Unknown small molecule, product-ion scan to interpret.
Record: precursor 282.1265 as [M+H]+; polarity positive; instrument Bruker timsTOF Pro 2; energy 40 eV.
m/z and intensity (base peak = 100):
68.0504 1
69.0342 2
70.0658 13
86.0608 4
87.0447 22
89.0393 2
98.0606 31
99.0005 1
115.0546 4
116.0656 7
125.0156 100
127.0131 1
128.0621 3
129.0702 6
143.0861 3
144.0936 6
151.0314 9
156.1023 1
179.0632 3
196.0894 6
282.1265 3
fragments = 196.0894 C11H15ClN+; 151.0314 C9H8Cl+; 144.0936 C11H12+; 129.0702 C10H9+; 125.0156 C7H6Cl+; 98.0606 C5H8NO+; 87.0447 C4H7O2+; 70.0658 C4H8N+
formula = C15H20ClNO2
rdbe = 6
smiles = O=C(O)CCCN1CCCC1Cc1ccccc1Cl
